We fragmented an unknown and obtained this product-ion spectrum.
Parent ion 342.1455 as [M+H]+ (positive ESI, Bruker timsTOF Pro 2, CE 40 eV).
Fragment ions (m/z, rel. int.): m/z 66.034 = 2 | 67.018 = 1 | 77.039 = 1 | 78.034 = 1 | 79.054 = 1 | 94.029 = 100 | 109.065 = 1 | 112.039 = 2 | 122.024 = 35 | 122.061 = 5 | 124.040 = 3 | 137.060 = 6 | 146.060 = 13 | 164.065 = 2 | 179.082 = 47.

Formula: C18H19N3O4
Groups: methoxy, benzene ring, pyridine
Smiles: COc1ccc(-c2noc(-c3ncccc3OC(C)C)n2)cc1OC
Name: 2-[3-(3,4-dimethoxyphenyl)-1,2,4-oxadiazol-5-yl]-3-(propan-2-yloxy)pyridine
